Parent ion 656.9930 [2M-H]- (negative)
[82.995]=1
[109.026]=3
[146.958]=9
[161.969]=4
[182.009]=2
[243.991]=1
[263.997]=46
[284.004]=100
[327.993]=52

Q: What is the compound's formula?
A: C10H10F3NO4S2
Q: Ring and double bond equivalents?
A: 5
Q: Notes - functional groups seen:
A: carboxylic acid; sulfonamide; pyrrolidine; thiophene; trifluoromethyl
Q: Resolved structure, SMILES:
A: O=C(O)C1(C(F)(F)F)CCN(S(=O)(=O)c2cccs2)C1
Q: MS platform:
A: Bruker timsTOF Pro 2
Q: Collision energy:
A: stepped 20/40/60 eV
Q: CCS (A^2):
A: 228.0
